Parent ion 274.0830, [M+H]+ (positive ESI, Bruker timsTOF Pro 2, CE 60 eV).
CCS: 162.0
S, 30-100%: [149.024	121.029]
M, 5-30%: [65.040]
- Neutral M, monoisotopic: 273.0750
- Which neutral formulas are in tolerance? C13H17ClFNS (+1.1 ppm), C13H11N3O4 (+2.8 ppm), C7H20N3O2PS2 (+8.3 ppm), C10H15N3O4S (-9.5 ppm), C12H14F2NO2P (+9.9 ppm); 31 CHNOPSFCl formulas within 10 ppm
- Which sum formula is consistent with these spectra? C13H11N3O4
- Annotated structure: Cc1cc(NC(=O)c2ccc3c(c2)OCO3)nc(=O)[nH]1
